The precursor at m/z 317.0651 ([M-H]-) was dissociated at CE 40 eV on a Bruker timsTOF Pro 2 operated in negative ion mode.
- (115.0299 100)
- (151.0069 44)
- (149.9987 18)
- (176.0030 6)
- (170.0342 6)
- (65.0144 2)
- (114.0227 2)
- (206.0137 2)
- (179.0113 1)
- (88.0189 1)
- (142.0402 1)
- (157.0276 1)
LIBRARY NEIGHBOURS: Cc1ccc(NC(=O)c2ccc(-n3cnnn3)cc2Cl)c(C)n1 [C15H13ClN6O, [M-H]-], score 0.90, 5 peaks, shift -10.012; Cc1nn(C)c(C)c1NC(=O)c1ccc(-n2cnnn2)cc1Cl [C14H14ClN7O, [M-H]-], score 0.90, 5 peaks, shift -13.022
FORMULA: C12H11ClN8O
SMILES: Cn1cnnc1CNC(=O)c1ccc(-n2cnnn2)cc1Cl
